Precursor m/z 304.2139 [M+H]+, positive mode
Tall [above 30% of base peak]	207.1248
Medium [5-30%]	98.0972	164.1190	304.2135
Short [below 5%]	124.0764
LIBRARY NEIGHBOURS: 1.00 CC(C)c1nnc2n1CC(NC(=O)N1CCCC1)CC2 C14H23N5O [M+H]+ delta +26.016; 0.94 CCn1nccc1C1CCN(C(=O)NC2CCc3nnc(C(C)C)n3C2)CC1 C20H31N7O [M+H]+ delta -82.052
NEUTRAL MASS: 303.2059
CANDIDATE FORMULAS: C13H26FN5O2 (-1.4 ppm), C16H25N5O (+2.4 ppm), C14H30N3O2P (-3.1 ppm), C15H30ClN3O (-3.7 ppm), C16H33NS2 (+3.9 ppm); 8 CHNOPSFCl formulas within 10 ppm
FORMULA: C16H25N5O
FRAGMENTS: 207.1248 C10H15N4O+, 164.1190 C9H14N3+, 98.0972 C6H12N+
SMILES: CC1=CCCN(C(=O)NC2CCCN(c3ccnn3C)C2)C1
INSTRUMENT: Bruker timsTOF Pro 2
COLLISION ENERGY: 20 eV
CCS: 176.3
